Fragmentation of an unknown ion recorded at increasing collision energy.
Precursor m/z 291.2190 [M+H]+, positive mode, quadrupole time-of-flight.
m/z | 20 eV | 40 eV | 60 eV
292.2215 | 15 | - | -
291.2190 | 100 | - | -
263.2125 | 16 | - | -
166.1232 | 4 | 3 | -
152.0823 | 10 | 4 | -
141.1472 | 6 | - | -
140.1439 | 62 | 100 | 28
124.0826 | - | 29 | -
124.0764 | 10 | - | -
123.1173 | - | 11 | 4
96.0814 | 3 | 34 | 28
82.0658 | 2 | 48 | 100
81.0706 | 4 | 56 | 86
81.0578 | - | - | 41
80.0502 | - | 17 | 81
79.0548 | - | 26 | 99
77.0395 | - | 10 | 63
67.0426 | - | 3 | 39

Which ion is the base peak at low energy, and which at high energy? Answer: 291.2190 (C16H27N4O+) and 82.0658 (C5H8N+), respectively.
Deduce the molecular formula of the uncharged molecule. C16H26N4O
Translate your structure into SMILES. CC1CCC2(CCN(C(=O)CCCCc3c[nH]nn3)C2)C1
Give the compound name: 1-{7-methyl-2-azaspiro[4.4]nonan-2-yl}-5-(1H-1,2,3-triazol-4-yl)pentan-1-one
